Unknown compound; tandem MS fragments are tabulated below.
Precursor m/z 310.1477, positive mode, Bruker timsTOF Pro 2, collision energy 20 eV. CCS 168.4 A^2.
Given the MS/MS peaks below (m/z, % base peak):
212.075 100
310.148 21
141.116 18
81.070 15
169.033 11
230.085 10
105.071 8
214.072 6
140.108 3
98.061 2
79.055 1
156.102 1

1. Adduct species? [M+H]+
2. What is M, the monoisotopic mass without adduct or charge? 309.1399
3. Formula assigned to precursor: C16H24NO3S+
4. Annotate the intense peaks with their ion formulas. 212.075 C10H14NO2S+; 141.116 C8H15NO+; 81.070 C6H9+
5. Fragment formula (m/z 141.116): C8H15NO+
6. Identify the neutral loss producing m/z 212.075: C6H10O
7. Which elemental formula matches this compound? C16H23NO3S
8. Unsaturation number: 6
9. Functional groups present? sulfonamide; benzene ring; morpholine
10. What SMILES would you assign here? c1cc(CC)cc(S(=O)(=O)N2CCOC3CCCCC32)c1
